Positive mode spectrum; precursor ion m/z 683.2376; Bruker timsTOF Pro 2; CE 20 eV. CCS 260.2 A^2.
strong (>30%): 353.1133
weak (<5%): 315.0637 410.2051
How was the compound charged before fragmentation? [2M+Na]+
Exact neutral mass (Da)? 330.1249
Which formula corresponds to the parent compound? C14H22N2O5S
